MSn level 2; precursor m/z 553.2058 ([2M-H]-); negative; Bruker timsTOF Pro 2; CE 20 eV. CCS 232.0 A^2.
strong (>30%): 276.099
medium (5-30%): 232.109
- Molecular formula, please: C13H15N3O4
- Identify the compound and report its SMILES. CC(C)c1cc(C(=O)NCc2ccc(C(=O)O)o2)n[nH]1
